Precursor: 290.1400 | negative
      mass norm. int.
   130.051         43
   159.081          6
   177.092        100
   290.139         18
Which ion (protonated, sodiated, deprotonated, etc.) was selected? [M-H]-. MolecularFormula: C16H21NO4. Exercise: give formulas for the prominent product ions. 159.081 C11H11O-, 130.051 C5H8NO3-. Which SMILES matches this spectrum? CC(C)(CC(=O)N1CCOCC1C(=O)O)c1ccccc1. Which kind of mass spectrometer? Bruker timsTOF Pro 2. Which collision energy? 20 eV. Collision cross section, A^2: 173.3.
